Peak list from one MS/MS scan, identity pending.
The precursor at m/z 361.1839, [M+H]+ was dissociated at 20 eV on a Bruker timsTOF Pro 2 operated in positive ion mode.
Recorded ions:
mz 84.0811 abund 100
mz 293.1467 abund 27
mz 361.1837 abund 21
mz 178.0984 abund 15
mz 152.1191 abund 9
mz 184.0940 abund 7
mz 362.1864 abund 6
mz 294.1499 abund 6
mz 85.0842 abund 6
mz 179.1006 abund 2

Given [M+H]+, one obtains M = 361.1839 - 1.0073 = 360.1766 Da.
Taking C19H22F2N4O from the 62 candidates at 10 ppm (+1.3 ppm error, RDBE 10).
The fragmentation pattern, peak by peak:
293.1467 C16H19F2N2O+, loss of C3H4N2
184.0940 C10H12F2N+, loss of C9H11N3O
178.0984 C9H12N3O+, loss of C10H11F2N
84.0811 C5H10N+, loss of C14H13F2N3O; tetrahydropyridinium (piperidine type)
Structural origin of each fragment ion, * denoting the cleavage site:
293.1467 *C1CCCCN1C(=O)NCC1(c2ccc(F)cc2F)CC1
184.0940 *NCC1(c2ccc(F)cc2F)CC1
178.0984 *C(=O)N1CCCCC1c1cn[nH]c1
84.0811 *C1CCCCN1*
Output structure O=C(NCC1(c2ccc(F)cc2F)CC1)N1CCCCC1c1cn[nH]c1, formula C19H22F2N4O.
